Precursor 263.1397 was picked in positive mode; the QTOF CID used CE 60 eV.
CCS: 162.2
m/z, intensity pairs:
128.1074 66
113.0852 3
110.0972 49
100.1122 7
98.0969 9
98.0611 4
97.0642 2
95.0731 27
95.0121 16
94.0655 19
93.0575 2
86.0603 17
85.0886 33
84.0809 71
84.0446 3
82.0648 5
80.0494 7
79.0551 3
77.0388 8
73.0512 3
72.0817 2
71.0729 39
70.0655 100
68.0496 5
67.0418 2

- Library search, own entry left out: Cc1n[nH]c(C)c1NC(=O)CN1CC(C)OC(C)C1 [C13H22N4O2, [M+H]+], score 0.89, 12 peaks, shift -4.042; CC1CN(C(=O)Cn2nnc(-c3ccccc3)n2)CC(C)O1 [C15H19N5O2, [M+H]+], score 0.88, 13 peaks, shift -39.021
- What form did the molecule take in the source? [M+H]+
- Deduce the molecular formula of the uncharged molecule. C14H18N2O3
- Precursor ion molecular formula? C14H19N2O3+
- What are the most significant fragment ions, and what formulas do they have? 128.1074 C7H14NO+; 110.0972 C7H12N+; 84.0809 C5H10N+; 71.0729 C4H9N+; 70.0655 C4H8N+
- Groups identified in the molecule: tertiary amine, morpholine, furan
- Structure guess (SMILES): CC1CN(Cc2cc(-c3ccco3)on2)CC(C)O1
